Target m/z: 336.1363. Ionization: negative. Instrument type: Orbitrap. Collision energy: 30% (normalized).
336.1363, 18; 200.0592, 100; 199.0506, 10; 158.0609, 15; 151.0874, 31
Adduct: [M-H]-
Neutral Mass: 337.1426
Formula: C19H19N3O3
Fragments: 200.0592 C11H8N2O2-; 199.0506 C11H7N2O2-; 158.0609 C10H8NO-; 151.0874 C8H11N2O-
Groups: amide, benzene ring, furan
Smiles: CCC(=NNC(=O)c1c(-c2ccccc2)noc1C)c1ccc(C)o1
